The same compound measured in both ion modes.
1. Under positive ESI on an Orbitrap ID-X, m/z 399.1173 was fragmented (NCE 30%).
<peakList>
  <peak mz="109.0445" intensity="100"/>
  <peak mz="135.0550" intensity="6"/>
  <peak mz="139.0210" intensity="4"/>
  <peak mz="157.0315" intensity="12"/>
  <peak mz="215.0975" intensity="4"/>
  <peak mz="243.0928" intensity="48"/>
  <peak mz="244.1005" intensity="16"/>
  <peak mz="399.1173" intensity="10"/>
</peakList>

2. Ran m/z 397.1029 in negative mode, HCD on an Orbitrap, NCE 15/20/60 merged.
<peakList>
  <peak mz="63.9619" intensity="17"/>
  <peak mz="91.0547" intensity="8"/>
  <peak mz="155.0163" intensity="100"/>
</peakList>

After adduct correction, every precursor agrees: 398.1100 from 399.1173 as [M+H]+, 398.1102 from 397.1029 as [M-H]-.
Formula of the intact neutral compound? C21H19FN2O3S. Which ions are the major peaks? from the [M-H]- precursor, 91.0547 C7H7-, 63.9619 O2S-. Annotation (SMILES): Cc1ccc(S(=O)(=O)NN=Cc2ccc(OCc3ccccc3F)cc2)cc1. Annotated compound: N'-{4-[(2-fluorobenzyl)oxy]benzylidene}-4-methylbenzenesulfonohydrazide.
